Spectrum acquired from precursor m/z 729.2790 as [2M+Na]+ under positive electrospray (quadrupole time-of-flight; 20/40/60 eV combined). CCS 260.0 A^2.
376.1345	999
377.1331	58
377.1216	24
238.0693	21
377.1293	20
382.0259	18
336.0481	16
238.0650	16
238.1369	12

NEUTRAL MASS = 353.1439
FORMULA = C18H21F2NO4
PRECURSOR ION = C36H42F4N2NaO8+
GROUPS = carboxylic acid; amide; benzene ring; aryl fluoride
SMILES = O=C(O)CCN(Cc1cccc(F)c1F)C(=O)C1CC12CCOCC2
